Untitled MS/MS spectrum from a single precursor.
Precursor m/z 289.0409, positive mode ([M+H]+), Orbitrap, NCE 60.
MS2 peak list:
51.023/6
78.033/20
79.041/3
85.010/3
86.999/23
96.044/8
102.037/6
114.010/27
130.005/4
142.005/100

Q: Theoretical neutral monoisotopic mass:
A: 288.0335
Q: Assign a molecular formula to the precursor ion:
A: C11H14ClN2O3S+
Q: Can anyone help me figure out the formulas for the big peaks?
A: 142.005 C6H5ClNO+, 114.010 C5H5ClN+, 78.033 C5H4N+
Q: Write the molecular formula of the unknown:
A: C11H13ClN2O3S
Q: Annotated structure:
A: Cn1cc(Cl)cc1C(=O)NC1(C(=O)O)CCSC1
